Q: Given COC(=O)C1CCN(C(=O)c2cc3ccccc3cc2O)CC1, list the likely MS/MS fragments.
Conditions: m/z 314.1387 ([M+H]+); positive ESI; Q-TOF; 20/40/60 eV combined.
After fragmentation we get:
84.0811 <4> <C5H10N+>; 112.0760 <8> <C6H10NO+>; 115.0546 <66> <C9H7+>; 143.0497 <6> <C10H7O+>; 144.1024 <42> <C7H14NO2+>; 171.0446 <100> <C11H7O2+>; 314.1395 <11> <C18H20NO4+>
CCS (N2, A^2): 174.8
